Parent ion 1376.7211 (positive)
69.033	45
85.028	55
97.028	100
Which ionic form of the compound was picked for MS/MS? [M+NH4]+
Give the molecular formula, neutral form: C67H106O28
Precursor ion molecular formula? C67H110NO28+
Equivalents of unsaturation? 15
Chemical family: Lipids and lipid-like molecules > Prenol lipids > Terpene glycosides
Best-matching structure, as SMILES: C=CC(C)(O)CCC=C(C)C(=O)OC1CC2(C(=O)O)CCC3(C)C(=CCC4C5(C)CCC(OC6OC(COC7OCC(O)C(O)C7O)C(O)C(OC7OCC(O)C(O)C7O)C6OC6OC(CO)C(O)C(O)C6OC6OCC(O)C(O)C6O)C(C)(C)C5CCC43C)C2CC1(C)C
Instrument: Orbitrap ID-X
CE: NCE 60
